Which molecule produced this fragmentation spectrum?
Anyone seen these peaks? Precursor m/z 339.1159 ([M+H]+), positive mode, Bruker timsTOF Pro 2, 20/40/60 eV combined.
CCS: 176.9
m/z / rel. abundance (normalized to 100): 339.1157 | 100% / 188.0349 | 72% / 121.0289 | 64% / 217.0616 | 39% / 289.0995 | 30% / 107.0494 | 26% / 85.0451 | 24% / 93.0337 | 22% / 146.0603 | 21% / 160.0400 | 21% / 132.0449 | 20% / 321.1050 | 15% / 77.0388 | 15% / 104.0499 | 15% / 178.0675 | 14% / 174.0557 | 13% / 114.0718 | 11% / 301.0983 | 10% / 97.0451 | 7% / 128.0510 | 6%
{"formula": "C16H16F2N2O4", "smiles": "O=C(c1cc(-c2cccc(O)c2)on1)N1CCC(F)(F)C(CO)C1", "name": "3-{3-[4,4-difluoro-3-(hydroxymethyl)piperidine-1-carbonyl]-1,2-oxazol-5-yl}phenol"}
